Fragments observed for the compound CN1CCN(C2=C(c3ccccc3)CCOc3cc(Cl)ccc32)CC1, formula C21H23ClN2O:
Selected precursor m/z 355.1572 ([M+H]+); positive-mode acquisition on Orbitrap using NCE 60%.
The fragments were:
77.0382:90, 91.0539:109, 95.0488:183, 103.0538:1000, 105.0331:780, 115.0539:376, 125.0149:127, 138.9941:397, 149.0149:365, 177.0099:79, 191.0852:304, 192.0930:974, 202.0775:201, 205.0646:85, 219.0801:505, 220.0880:673
